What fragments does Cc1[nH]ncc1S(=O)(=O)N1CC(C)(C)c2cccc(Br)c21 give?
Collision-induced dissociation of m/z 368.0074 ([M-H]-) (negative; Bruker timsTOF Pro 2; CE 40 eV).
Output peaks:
80.038   0.77 (C4H4N2-), 96.033   0.20, 144.000   1.00 (C4H4N2O2S-)
CCS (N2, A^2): 169.6
